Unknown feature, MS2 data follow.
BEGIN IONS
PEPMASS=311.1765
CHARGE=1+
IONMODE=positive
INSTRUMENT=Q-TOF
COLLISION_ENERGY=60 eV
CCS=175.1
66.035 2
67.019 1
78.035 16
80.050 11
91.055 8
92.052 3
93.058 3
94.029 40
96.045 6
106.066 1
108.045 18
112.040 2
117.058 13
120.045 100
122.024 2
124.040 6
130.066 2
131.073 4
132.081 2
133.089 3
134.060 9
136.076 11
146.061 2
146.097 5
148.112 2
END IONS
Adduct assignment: [M+H]+. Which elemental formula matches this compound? C19H22N2O2. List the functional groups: amide, benzene ring, pyridine. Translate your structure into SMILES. CCCOc1cccnc1C(=O)N1CCc2cc(C)c(C)cc21.
